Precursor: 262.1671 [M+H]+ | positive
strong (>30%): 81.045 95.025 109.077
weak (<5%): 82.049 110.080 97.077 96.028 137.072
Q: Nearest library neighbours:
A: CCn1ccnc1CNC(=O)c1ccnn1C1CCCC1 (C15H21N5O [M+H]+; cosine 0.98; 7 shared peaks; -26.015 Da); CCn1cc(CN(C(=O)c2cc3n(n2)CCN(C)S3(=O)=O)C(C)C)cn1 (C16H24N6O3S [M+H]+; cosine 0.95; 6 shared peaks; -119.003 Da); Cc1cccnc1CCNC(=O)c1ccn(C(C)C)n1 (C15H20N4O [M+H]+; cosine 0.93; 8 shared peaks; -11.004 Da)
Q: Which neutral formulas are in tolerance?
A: C11H24N3O2P (-3.0 ppm), C13H19N5O (+3.3 ppm), C12H24ClN3O (-3.7 ppm), C13H27NS2 (+5.1 ppm); 8 CHNOPSFCl formulas within 10 ppm
Q: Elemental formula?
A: C13H19N5O
Q: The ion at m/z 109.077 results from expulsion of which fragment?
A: C7H11N3O
Q: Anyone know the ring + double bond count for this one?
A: 7
Q: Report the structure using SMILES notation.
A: CCn1ccnc1CNC(=O)c1ccn(C(C)C)n1
Q: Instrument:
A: Bruker timsTOF Pro 2
Q: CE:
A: 60 eV
Q: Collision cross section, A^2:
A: 165.5
